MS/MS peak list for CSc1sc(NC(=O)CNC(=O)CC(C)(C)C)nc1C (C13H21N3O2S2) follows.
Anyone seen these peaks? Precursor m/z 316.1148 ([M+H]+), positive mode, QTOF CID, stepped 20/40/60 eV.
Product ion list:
Strong [>30%]: 161.0210
Medium [5-30%]: 145.9969	163.0165	113.0177	99.0807	316.1157
Weak [<5%]: 156.1032	143.9943	128.9707	218.0429	173.0218
